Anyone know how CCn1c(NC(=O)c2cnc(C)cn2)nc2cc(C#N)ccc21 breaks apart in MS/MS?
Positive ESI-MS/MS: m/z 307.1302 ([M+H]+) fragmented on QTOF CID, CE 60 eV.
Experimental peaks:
m/z 66.034 abundance 0.29; m/z 90.034 abundance 0.07; m/z 93.046 abundance 1.00 label C5H5N2+; m/z 95.061 abundance 0.25 label C5H7N2+; m/z 115.030 abundance 0.02; m/z 117.045 abundance 0.04; m/z 130.041 abundance 0.22; m/z 131.063 abundance 0.03; m/z 142.042 abundance 0.03 label C8H4N3+; m/z 157.052 abundance 0.24 label C8H5N4+; m/z 160.051 abundance 0.02; m/z 185.046 abundance 0.56 label C9H5N4O+; m/z 195.067 abundance 0.17 label C11H7N4+
Ion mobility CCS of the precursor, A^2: 174.9
